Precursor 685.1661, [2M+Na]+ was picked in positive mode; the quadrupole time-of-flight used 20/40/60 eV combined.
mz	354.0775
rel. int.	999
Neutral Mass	331.0881
Formula	C15H11F2N5O2
